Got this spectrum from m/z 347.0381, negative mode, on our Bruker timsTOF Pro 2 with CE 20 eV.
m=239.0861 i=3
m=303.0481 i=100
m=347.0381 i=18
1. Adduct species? [M-H]-
2. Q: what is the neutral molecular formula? C12H16N2O6S2
3. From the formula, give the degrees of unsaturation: 6
4. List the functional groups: carboxylic acid, sulfone, sulfonamide, pyridine
5. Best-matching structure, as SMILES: O=C(O)c1ccc(S(=O)(=O)NCC2CCS(=O)(=O)CC2)cn1
